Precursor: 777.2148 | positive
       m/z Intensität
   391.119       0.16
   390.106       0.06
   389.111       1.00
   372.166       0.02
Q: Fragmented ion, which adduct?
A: [2M+H]+
Q: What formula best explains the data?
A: C20H15F3N2O3
Q: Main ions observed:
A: 389.111 C20H16F3N2O3+
Q: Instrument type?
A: Bruker timsTOF Pro 2
Q: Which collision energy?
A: 20 eV
Q: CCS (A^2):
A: 255.2
